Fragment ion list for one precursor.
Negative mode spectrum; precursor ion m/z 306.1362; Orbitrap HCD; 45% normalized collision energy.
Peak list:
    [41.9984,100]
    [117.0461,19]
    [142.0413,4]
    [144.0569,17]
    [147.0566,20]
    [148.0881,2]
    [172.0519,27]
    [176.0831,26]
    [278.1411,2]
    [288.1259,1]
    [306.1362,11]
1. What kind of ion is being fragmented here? [M-H]-
2. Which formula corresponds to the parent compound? C17H17N5O
3. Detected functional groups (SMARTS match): amide, benzene ring, imidazole, pyrimidine
4. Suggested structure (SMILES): Cc1cc(C(=O)NCc2nc3ccccc3[nH]2)nc(C2CC2)n1
